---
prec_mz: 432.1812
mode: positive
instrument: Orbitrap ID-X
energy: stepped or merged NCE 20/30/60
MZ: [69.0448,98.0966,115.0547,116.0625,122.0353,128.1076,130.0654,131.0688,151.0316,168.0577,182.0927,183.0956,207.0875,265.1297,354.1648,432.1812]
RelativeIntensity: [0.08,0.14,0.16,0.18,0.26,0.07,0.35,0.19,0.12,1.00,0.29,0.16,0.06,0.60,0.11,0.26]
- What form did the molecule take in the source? [M+H-H2O]+
- What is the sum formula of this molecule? C21H28ClN5O4
- Which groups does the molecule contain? amide, alcohol, urea, benzene ring, morpholine, pyrazole, aryl chloride
- What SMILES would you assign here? CC1CN(C(=O)Cn2cc(NC(=O)NCC(C)(O)c3cccc(Cl)c3)cn2)CC(C)O1
